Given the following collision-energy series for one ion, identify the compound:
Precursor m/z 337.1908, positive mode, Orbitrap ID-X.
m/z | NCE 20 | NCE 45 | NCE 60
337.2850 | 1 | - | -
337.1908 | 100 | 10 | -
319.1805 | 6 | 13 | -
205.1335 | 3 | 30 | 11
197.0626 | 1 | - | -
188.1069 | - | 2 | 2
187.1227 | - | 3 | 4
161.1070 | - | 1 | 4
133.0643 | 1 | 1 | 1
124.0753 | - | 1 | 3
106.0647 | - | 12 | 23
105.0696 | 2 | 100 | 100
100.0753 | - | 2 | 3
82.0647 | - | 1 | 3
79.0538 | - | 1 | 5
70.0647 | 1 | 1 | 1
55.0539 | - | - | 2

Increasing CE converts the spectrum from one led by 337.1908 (C21H25N2O2+) to one led by 105.0696 (C8H9+).
adduct: [M+H]+
fragments: 319.1805 C21H23N2O+, 205.1335 C12H17N2O+, 106.0647 C7H8N+, 105.0696 C8H9+
formula: C21H24N2O2
smiles: Cc1cccc(CC(=O)Nc2ccc(C)c(N3CCCCC3=O)c2)c1
